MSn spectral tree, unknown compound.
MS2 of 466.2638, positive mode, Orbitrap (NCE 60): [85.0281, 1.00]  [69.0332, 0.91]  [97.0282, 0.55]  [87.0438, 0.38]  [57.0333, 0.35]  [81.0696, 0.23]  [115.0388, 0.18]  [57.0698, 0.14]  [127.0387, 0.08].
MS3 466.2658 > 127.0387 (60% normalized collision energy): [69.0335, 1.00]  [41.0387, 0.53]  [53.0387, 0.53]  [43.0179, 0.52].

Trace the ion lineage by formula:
C21H40NO10+ -(C15H33NO7)-> C6H7O3+
Adduct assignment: [M+NH4]+
Predicted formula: C21H36O10
Likely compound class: Terpene glycosides
Candidate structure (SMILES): CC1(C)C2CCC(COC3OC(COC4OCC(O)(CO)C4O)C(O)C(O)C3O)C1C2
